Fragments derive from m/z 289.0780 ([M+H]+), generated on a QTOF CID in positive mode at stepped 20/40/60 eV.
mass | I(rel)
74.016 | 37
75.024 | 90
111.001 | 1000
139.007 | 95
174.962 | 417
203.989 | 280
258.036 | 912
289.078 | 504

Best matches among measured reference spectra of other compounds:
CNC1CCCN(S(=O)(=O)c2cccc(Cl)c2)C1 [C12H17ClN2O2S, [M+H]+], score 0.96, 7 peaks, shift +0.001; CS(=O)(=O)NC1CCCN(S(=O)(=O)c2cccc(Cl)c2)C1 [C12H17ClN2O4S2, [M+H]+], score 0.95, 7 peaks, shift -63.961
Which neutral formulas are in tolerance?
C12H17ClN2O2S (+2.8 ppm), C8H10F2N8S (-3.5 ppm), C10H13F5N2S (-4.3 ppm), C9H16Cl2F2N4 (-4.5 ppm), C13H15F2O3P (-6.8 ppm); 53 CHNOPSFCl formulas within 10 ppm
Neutral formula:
C12H17ClN2O2S
Assign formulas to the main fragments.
258.036 C11H13ClNO2S+, 203.989 C7H7ClNO2S+, 174.962 C6H4ClO2S+
Loss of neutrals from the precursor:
CH5N (methylamine) to 258.036
Annotation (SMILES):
CNC1CCCN(S(=O)(=O)c2ccc(Cl)cc2)C1
